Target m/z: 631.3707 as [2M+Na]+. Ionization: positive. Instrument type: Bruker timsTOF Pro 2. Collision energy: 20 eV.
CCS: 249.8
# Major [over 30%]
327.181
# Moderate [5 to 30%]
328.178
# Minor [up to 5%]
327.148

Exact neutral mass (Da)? 304.1899. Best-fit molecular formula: C16H24N4O2. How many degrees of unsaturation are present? 7.
